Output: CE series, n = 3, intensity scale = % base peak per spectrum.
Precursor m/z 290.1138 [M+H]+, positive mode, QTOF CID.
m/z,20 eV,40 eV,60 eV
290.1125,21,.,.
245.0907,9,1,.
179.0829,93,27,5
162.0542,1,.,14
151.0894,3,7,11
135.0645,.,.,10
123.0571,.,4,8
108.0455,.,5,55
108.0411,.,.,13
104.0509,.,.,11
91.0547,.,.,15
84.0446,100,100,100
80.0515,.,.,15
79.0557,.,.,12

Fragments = 179.0829 C9H11N2O2+; 151.0894 C8H11N2O+; 108.0455 C6H6NO+; 104.0509 C7H6N+; 91.0547 C7H7+; 84.0446 C4H6NO+; 80.0515 C5H6N+
Formula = C14H15N3O4
Smiles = CC1Oc2ccc(NC(=O)C3CCC(=O)N3)cc2NC1=O
